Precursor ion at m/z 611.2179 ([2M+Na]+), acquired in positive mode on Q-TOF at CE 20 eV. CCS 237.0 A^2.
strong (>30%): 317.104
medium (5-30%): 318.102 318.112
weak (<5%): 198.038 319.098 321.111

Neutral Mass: 294.1150
Formula: C13H18N4O2S
Fragments: 317.104 C13H18N4NaO2S+
